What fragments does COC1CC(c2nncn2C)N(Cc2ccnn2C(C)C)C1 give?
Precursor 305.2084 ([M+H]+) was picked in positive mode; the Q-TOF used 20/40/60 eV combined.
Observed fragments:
81.045 | 586 C4H5N2+; 123.092 | 627 C7H11N2+; 222.161 | 999 C12H20N3O+
Collision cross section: 167.9
